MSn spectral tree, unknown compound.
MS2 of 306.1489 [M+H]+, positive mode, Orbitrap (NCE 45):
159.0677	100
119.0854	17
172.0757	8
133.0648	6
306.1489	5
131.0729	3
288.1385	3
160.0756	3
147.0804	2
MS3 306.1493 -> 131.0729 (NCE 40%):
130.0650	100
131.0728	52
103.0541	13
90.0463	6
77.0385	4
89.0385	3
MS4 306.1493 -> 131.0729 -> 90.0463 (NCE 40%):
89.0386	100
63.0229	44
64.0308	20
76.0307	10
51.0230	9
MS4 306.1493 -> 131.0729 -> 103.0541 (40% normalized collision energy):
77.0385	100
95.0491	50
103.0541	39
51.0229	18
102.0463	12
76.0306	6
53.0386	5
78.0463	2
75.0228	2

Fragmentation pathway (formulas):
C20H20NO2+ -(C11H11O2)-> C9H9N+ -(C2H3N)-> C7H6+
C20H20NO2+ -(C11H11O2)-> C9H9N+ -(CH2N)-> C8H7+
Question: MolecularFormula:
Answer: C20H19NO2
Question: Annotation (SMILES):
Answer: Cc1ccc2cccc(OCC(=O)c3ccc(C)c(C)c3)c2n1
Question: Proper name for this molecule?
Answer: 1-(3,4-dimethylphenyl)-2-[(2-methyl-8-quinolinyl)oxy]ethanone
